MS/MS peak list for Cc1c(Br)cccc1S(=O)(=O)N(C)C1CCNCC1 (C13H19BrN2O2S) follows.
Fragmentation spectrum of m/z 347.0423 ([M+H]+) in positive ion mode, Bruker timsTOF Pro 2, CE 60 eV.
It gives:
90.047:6 84.081:100 82.066:13
CCS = 167.7
